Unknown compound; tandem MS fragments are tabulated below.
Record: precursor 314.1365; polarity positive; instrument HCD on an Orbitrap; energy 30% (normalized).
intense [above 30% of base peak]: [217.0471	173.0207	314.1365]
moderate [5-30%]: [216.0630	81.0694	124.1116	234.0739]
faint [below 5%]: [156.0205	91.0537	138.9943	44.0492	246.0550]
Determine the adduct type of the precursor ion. [M+H]+
What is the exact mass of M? 313.1290
Which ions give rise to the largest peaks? 234.0739 C10H11F3NO2+, 217.0471 C10H8F3O2+, 216.0630 C10H9F3NO+, 173.0207 C8H4F3O+, 124.1116 C8H14N+, 91.0537 C7H7+, 81.0694 C6H9+, 44.0492 C2H6N+
State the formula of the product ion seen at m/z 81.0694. C6H9+
Lost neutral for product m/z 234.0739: C6H8
Molecular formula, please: C16H18F3NO2
IHD? 7
Tentative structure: O=C(c1ccc(C(F)(F)F)cc1)N1CCOC2CCCCC21
